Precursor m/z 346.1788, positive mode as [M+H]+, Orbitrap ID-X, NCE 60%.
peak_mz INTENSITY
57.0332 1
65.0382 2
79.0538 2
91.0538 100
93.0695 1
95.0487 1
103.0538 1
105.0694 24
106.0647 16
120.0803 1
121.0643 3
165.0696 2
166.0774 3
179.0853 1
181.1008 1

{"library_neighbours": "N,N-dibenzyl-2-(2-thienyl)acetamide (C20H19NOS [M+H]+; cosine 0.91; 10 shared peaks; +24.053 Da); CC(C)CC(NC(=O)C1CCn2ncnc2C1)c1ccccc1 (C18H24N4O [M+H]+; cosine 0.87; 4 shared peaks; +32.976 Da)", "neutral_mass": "345.1729", "candidate_formulas": "C14H30F2NO2PS (+3.6 ppm), C23H23NO2 (-3.9 ppm), C12H29Cl2N5O2 (+4.9 ppm); 25 CHNOPSFCl formulas within 5 ppm", "formula": "C23H23NO2", "fragments": "106.0647 C7H8N+; 105.0694 C8H9+; 91.0538 C7H7+", "groups": "amide; benzene ring", "smiles": "CC(Oc1ccccc1)C(=O)N(Cc1ccccc1)Cc1ccccc1"}
